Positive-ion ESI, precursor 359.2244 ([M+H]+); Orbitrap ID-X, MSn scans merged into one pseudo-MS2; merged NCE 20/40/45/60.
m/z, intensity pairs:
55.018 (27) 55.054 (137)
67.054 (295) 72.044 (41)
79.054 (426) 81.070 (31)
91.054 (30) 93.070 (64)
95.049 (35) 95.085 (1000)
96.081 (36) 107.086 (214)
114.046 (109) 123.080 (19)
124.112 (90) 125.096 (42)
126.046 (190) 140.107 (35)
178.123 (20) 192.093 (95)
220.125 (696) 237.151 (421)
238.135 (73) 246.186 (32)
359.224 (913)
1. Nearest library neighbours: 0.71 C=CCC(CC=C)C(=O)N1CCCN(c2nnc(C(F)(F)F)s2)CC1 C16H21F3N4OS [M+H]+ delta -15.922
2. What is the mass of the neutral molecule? 358.2169
3. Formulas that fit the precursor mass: C12H29ClF2N8 (-0.1 ppm), C20H27FN4O (+0.7 ppm), C22H31ClN2 (-1.3 ppm), C10H25F3N10O (+1.8 ppm), C19H34O4S (-1.8 ppm); 18 CHNOPSFCl formulas within 5 ppm
4. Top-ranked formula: C20H27FN4O
5. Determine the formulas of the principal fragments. 220.125 C12H15FN3+; 95.085 C7H11+; 79.054 C6H7+
6. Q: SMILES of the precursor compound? O=C(NC12CCCC1N(c1cc(F)ncn1)CCC2)C1CC2CCCC21
